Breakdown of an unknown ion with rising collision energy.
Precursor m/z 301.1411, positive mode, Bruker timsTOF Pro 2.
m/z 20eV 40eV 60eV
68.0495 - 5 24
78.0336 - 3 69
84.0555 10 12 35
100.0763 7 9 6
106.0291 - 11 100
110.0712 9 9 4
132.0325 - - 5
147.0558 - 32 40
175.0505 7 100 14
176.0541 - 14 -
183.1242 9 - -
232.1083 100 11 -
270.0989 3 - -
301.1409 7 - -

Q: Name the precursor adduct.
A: [M+H]+
Q: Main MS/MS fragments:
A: 232.1083 C12H14N3O2+; 175.0505 C9H7N2O2+; 147.0558 C8H7N2O+; 84.0555 C3H6N3+; 68.0495 C4H6N+
Q: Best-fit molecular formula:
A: C14H16N6O2
Q: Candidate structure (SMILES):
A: Cc1cc(C(=O)NCCCn2cncn2)c2c(C)noc2n1
Q: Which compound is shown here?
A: 3,6-dimethyl-N-[3-(1H-1,2,4-triazol-1-yl)propyl]-[1,2]oxazolo[5,4-b]pyridine-4-carboxamide
